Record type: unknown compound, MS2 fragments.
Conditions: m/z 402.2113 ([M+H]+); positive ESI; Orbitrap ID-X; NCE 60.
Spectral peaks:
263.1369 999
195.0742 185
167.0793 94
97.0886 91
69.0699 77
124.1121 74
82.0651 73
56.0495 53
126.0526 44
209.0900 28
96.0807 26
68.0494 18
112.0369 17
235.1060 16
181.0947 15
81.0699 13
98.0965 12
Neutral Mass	401.2039
Precursor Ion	C18H27F3N5O2+
Fragments	263.1369 C12H18F3N2O+; 195.0742 C7H10F3N2O+; 167.0793 C6H10F3N2+
Formula	C18H26F3N5O2
Rdbe	7
Groups	lactam, methoxy, tertiary amine, aniline nitrogen, piperidine, trifluoromethyl
Smiles	COc1nccnc1N(C)CC1CCN(C2CCN(CC(F)(F)F)C2=O)CC1
